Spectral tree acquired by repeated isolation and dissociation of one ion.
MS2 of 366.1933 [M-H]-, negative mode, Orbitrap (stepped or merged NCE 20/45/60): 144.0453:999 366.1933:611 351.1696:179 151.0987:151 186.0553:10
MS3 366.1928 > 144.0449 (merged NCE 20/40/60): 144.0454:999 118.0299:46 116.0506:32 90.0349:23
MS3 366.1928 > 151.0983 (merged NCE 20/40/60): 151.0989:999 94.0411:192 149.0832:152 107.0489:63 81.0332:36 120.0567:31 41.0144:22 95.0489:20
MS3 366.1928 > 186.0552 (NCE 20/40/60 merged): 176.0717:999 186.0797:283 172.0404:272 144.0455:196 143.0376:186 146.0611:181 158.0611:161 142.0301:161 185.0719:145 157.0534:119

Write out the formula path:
C20H24N5O2- -(C11H18N4O)-> C9H6NO-
C20H24N5O2- -(C13H13NO2)-> C7H11N4-
C20H24N5O2- -(C9H16N4)-> C11H8NO2-
Question: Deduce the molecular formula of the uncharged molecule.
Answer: C20H25N5O2
Question: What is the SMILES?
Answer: CCn1cnnc1C1CCN(C(=O)Cc2c[nH]c3ccc(OC)cc23)CC1
